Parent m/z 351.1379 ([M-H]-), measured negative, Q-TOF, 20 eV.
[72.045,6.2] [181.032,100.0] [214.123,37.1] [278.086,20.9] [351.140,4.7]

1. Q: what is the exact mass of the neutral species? 352.1457
2. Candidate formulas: C17H24N2O4S (-1.4 ppm), C11H25N6O3PS (+1.5 ppm), C14H25FN2O5S (-4.7 ppm), C15H29O5PS (-6.1 ppm), C17H24ClF3O2 (+9.9 ppm); 71 CHNOPSFCl formulas within 10 ppm
3. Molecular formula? C17H24N2O4S
4. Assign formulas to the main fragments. 278.086 C14H16NO3S-, 181.032 C9H9O2S-, 72.045 C3H6NO-
5. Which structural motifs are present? amide, alcohol, sulfonamide, benzene ring, piperidine
6. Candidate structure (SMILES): CNC(=O)CC1(O)CCCN(S(=O)(=O)c2ccc(C3CC3)cc2)C1
7. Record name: 2-[1-(4-cyclopropylbenzenesulfonyl)-3-hydroxypiperidin-3-yl]-N-methylacetamide
